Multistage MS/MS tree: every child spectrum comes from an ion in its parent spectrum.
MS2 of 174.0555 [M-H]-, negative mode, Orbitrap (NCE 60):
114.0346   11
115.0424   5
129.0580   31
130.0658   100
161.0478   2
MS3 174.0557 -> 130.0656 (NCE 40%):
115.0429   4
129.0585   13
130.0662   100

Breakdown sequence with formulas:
C10H8NO2- -(CO2)-> C9H8N-
Formula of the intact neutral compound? C10H9NO2. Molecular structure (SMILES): C(=O)(O)c1cc2cccc(C)c2[nH]1.
